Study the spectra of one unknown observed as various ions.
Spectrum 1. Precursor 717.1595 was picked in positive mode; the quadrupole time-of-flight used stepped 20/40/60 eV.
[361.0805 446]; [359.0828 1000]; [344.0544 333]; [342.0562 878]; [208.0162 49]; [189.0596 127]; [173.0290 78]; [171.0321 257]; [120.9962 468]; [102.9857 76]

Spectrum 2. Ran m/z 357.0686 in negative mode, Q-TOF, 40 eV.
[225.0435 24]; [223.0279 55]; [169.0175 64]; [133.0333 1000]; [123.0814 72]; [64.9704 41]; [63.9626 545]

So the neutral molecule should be 358.0761 from 717.1595 as [2M+H]+, 358.0759 from 357.0686 as [M-H]-.
{"formula": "C15H19ClN2O4S", "fragments": "from the [2M+H]+ precursor, 359.0828 C15H20ClN2O4S+, 342.0562 C15H17ClNO4S+, 189.0596 C8H13O3S+, 171.0321 C7H8ClN2O+, 120.9962 C3H5O3S+", "smiles": "C1CCC(S(=O)(=O)CCC(=O)Nc2ccc(Cl)c(C(N)=O)c2)C1", "name": "2-chloro-5-[3-(cyclopentanesulfonyl)propanamido]benzamide"}
